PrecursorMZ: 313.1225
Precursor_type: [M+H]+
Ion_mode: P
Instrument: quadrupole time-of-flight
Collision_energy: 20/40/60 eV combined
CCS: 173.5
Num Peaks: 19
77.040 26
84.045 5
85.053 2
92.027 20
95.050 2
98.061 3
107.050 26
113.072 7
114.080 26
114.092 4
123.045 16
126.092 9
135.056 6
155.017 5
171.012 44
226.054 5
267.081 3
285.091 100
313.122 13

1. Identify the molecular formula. C14H20N2O4S
2. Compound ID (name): 1-(4-methoxybenzenesulfonyl)-N-(oxolan-3-yl)azetidin-3-amine
3. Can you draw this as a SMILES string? c1(S(=O)(=O)N2CC(NC3CCOC3)C2)ccc(OC)cc1
